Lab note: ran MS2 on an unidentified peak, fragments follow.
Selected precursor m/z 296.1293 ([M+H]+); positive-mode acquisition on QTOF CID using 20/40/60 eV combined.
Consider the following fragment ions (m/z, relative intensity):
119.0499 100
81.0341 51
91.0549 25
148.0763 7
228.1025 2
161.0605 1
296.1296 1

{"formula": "C18H17NO3", "smiles": "Cc1ccc(C(=O)N(Cc2ccco2)Cc2ccco2)cc1"}
